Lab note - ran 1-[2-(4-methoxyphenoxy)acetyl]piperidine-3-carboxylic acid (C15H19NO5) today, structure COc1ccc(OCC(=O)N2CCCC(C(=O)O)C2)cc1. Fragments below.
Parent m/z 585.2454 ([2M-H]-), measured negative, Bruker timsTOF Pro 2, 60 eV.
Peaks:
-----
190.126 / 999 C12H16NO-
128.073 / 409 C6H10NO2-
108.021 / 339
175.098 / 322
123.045 / 313 C7H7O2-
292.119 / 275 C15H18NO5-
180.067 / 243 C9H10NO3-
120.047 / 214 C7H6NO-
107.037 / 179 C6H5NO-
248.126 / 148
-----
